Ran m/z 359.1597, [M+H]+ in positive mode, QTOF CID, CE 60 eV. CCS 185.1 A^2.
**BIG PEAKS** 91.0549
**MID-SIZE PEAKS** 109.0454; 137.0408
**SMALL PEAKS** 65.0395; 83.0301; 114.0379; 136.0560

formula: C20H23FN2OS
groups: amide, tertiary amine, thioether, benzene ring, aryl fluoride
smiles: Cc1ccc(C(=O)NCC2CSCCN2Cc2ccccc2)cc1F
